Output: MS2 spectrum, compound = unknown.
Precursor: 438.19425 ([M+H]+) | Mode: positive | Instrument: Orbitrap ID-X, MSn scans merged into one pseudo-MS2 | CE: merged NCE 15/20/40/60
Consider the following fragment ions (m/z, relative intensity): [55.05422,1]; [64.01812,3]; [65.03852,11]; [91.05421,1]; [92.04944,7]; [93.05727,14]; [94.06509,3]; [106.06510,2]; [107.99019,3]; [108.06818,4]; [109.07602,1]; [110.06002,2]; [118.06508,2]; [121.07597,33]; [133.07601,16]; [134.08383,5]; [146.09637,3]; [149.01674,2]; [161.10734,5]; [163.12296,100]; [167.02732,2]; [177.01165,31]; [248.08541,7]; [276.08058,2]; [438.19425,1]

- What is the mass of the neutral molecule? 437.1885
- Proposed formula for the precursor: C23H28N5O2S+
- Formula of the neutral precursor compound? C23H27N5O2S
- Tentative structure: CCCC(NC(=O)c1cnc2snc(C)c2c1)C(=O)Nc1cccc(N2CCCC2)c1
